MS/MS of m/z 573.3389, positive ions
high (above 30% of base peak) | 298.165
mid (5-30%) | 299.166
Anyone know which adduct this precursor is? [2M+Na]+
Molecule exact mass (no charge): 275.1746
Formula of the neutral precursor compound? C14H21N5O
Instrument: Bruker timsTOF Pro 2
Which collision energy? 20 eV
CCS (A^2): 252.3
